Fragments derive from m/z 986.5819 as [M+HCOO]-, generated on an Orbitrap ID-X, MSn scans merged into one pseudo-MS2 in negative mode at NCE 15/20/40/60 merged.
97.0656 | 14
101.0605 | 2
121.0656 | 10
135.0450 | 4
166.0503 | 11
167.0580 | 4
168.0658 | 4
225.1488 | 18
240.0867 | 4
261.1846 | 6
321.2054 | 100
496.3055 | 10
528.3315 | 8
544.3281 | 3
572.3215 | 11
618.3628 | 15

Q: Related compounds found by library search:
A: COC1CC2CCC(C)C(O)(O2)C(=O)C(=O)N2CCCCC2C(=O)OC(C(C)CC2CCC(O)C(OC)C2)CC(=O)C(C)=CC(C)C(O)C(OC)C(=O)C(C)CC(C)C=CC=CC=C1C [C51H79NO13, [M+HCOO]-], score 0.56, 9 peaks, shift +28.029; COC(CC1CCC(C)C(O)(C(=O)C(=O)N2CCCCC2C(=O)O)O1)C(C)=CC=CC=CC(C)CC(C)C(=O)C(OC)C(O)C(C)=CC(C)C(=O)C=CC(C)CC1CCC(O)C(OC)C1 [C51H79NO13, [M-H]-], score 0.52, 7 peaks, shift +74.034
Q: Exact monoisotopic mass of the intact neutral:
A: 941.5864
Q: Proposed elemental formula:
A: C53H83NO13
Q: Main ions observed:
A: 618.3628 C34H52NO9-, 572.3215 C32H46NO8-, 528.3315 C31H46NO6-, 321.2054 C19H29O4-, 240.0867 C11H14NO5-, 225.1488 C13H21O3-, 121.0656 C8H9O-, 97.0656 C6H9O-
Q: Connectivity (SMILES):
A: CCOC(=O)C1CCCCN1C(=O)C(=O)C1(O)OC(CC(OC)C(C)=CC=CC=CC(C)CC(C)C(=O)C(OC)C(O)C(C)=CC(C)C(=O)C=CC(C)CC2CCC(O)C(OC)C2)CCC1C
Q: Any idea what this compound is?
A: Seco Rapamycin ethyl ester
